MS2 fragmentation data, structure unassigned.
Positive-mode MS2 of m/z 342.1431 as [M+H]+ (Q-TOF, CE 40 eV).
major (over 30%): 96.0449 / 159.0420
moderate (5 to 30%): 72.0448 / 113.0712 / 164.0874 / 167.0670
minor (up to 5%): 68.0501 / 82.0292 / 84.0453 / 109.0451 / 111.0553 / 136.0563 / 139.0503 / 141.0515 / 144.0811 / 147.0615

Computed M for [M+H]+: 342.1431 - 1.0073 = 341.1358
formula_candidates=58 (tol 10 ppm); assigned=C16H18F3N3O2; error=+2.1 ppm; rdbe=8
Explained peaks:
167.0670 C10H9F2+, loss of C6H10FN3O2
164.0874 C10H11FN+, loss of C6H8F2N2O2
159.0420 C8H6F3+, loss of C8H13N3O2
139.0503 C6H7N2O2+, loss of C10H12F3N
113.0712 C5H9N2O+, loss of C11H10F3NO
109.0451 C7H6F+, loss of C9H13F2N3O2
96.0449 C5H6NO+, loss of C11H13F3N2O
72.0448 C3H6NO+, loss of C13H13F3N2O
The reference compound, Cc1cc(CNC(=O)NC(C)Cc2ccc(C(F)(F)F)cc2)on1, has the formula C16H18F3N3O2.
